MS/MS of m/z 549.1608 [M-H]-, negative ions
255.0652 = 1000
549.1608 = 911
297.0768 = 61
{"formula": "C26H30O13", "fragments": "297.0768 C17H13O5-; 255.0652 C15H11O4-", "class": "Phenylpropanoids and polyketides / Flavonoids", "np_class": "Shikimates and Phenylpropanoids; Flavonoids; Chalcones", "smiles": "O=C(C=Cc1ccc(OC2OC(CO)C(O)C(O)C2OC2OCC(O)(CO)C2O)cc1)c1ccc(O)cc1O", "name": "Isoliquiritin apioside", "main_genus": "Glycyrrhiza", "instrument": "Orbitrap ID-X", "collision_energy": "20% (normalized)"}
